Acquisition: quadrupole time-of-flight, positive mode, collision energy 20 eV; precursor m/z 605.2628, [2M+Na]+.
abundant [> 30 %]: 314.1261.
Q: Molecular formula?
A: C18H17N3O
